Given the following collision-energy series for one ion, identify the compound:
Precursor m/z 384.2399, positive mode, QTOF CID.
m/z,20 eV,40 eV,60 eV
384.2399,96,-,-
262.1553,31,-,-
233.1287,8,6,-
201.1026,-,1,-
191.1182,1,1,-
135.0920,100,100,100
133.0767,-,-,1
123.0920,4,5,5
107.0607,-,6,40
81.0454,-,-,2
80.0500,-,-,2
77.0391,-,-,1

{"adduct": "[M+H]+", "fragments": "262.1553 C14H20N3O2+; 135.0920 C8H11N2+; 107.0607 C6H7N2+", "formula": "C21H29N5O2", "smiles": "COCCn1nccc1C12CCC(C1)C2C(=O)NCc1cnn2c1CCCC2"}
